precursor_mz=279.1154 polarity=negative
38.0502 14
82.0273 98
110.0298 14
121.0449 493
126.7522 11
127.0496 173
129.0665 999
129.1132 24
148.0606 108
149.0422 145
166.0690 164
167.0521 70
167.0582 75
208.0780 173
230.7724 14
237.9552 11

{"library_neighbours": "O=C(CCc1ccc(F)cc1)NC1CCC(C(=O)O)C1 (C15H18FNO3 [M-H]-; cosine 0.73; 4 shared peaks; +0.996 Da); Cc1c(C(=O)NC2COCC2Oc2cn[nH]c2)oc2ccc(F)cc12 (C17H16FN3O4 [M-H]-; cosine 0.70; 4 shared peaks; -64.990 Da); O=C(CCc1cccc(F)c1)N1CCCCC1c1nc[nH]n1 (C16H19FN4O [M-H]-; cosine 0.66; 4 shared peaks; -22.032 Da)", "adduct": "[M-H]-", "neutral_mass": "280.1223", "formula": "C14H17FN2O3", "fragments": "208.0780 C11H11FNO2-, 167.0582 C8H9NO3-, 166.0690 C9H9FNO-, 149.0422 C9H6FO-, 129.0665 C5H9N2O2-, 127.0496 C5H7N2O2-, 121.0449 C8H6F-", "smiles": "NC(=O)C1CC(O)CN1C(=O)CCc1ccc(F)cc1", "instrument": "Bruker timsTOF Pro 2", "collision_energy": "40 eV", "ccs": "164.1"}
